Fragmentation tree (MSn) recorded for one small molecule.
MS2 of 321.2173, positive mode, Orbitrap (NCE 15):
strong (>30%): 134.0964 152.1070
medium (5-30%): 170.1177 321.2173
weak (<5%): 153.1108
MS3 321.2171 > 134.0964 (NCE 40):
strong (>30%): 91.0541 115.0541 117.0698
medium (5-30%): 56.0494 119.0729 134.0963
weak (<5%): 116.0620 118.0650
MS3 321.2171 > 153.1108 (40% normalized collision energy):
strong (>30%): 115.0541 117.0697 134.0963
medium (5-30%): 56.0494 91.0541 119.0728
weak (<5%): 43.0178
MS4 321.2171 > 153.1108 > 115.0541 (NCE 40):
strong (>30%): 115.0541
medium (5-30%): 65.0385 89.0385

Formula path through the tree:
C18H29N2O3+ -(C9H17NO3)-> C9H12N+
adduct	[M+H]+
formula	C18H28N2O3
name	Dap-NE
smiles	COC(C1CCCN1)C(C)C(=O)NC(C)C(O)c1ccccc1
